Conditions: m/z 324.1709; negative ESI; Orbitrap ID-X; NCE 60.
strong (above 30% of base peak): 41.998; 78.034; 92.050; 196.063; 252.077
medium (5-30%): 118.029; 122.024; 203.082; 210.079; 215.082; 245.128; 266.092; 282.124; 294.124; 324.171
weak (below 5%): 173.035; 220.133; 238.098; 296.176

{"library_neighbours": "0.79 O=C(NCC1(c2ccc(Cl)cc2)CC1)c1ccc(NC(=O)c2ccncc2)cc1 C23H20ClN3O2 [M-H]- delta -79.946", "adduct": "[M-H]-", "formula": "C19H23N3O2", "fragments": "294.124 C17H16N3O2-; 252.077 C14H10N3O2-; 203.082 C11H11N2O2-; 196.063 C12H8N2O-; 118.029 C7H4NO-; 92.050 C6H6N-; 78.034 C5H4N-; 41.998 CNO-", "smiles": "CCCN(CCC)C(=O)c1ccc(NC(=O)c2ccncc2)cc1"}
